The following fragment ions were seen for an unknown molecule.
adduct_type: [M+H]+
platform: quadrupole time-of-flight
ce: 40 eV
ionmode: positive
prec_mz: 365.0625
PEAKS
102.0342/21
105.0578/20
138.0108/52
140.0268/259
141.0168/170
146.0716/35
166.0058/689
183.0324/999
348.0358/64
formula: C16H11ClF2N4O2
smiles: C(N)(=O)c1ccc(NCc2noc(-c3ccc(F)cc3F)n2)cc1Cl
